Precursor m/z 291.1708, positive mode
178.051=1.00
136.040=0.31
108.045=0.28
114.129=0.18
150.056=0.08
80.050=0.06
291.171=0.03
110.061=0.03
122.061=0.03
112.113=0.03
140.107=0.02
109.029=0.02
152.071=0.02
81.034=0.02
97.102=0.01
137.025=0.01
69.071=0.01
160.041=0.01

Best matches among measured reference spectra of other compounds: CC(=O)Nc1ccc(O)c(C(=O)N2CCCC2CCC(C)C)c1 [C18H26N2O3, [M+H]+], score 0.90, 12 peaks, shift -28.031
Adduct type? [M+H]+
Suggest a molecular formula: C16H22N2O3
Which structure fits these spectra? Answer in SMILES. CC(=O)Nc1ccc(O)c(C(=O)N2CCCCCCC2)c1
Which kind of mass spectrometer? Bruker timsTOF Pro 2
Which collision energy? 40 eV
CCS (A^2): 168.2
